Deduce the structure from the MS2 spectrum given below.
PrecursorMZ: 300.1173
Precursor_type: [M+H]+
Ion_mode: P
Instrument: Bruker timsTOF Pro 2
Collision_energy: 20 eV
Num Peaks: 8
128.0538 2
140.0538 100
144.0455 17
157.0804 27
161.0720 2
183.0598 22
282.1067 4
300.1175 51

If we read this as [M+H]+, the neutral should be 300.1173 - 1.0073 = 299.1100 Da.
A 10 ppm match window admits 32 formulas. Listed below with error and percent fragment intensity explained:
C13H18FN3O2S -1.2 ppm, 98%
C8H19ClFN7S +1.7 ppm, 98%
C16H17N3OS +2.6 ppm, 100%
Tied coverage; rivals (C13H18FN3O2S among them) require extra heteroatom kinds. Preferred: C16H17N3OS, +2.6 ppm, RDBE 10.
Annotated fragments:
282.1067 C16H16N3S+, loss of water (H2O)
183.0598 C8H11N2OS+, loss of C8H7N
157.0804 C7H13N2S+, loss of C9H5NO
144.0455 C9H6NO+, loss of C7H12N2S
140.0538 C7H10NS+, loss of C9H8N2O
Which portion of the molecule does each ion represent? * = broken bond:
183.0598 *C(=O)NCCc1ncc(CC)s1
157.0804 *NCCc1ncc(CC)s1
144.0455 *C(=O)c1cc2ccccc2[nH]1
140.0538 *CCc1ncc(CC)s1
The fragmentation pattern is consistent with CCc1cnc(CCNC(=O)c2cc3ccccc3[nH]2)s1, formula C16H17N3OS.
